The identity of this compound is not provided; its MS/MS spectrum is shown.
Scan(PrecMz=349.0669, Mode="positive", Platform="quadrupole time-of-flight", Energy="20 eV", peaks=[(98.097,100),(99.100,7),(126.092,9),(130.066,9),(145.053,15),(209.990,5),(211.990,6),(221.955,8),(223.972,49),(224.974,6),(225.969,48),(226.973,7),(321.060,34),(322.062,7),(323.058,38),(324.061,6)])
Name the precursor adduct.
[M+H]+
What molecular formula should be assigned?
C15H17BrN4O
Which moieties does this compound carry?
amide; benzene ring; aryl bromide
Output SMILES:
C(=O)(c1cn(-c2ccccc2Br)nn1)N1CCCCCC1
